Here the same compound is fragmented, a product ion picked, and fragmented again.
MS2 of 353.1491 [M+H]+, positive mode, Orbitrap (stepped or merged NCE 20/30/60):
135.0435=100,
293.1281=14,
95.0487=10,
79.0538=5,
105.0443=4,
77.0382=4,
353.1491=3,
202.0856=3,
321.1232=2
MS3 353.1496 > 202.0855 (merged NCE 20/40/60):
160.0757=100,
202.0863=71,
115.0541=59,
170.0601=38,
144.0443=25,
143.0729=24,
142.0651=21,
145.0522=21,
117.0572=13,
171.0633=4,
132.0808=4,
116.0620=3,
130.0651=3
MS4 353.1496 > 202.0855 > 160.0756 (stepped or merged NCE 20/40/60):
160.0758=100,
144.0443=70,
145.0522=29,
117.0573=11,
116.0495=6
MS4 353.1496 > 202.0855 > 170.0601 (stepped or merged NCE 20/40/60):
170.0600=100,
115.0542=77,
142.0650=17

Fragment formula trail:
C20H21N2O4+ -(C8H9NO2)-> C12H12NO2+ -(C2H2O)-> C10H10NO+
C20H21N2O4+ -(C8H9NO2)-> C12H12NO2+ -(CH4O)-> C11H8NO+
Formula	C20H20N2O4
Smiles	COC(=O)C(Cc1c[nH]c2ccccc12)NC(=O)c1ccccc1OC
